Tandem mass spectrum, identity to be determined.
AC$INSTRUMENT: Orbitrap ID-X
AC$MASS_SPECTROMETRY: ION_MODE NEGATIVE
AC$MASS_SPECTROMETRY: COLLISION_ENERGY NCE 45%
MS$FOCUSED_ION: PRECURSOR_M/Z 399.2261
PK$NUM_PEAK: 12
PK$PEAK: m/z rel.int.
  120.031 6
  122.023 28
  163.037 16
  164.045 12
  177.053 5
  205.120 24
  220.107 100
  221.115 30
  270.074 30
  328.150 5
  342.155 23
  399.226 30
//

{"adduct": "[M-H]-", "formula": "C19H28N8O2", "smiles": "C(C)CCNc1nc(N)c2[nH]c(=O)n(Cc3ccc(OCCN(C)C)nc3)c2n1"}
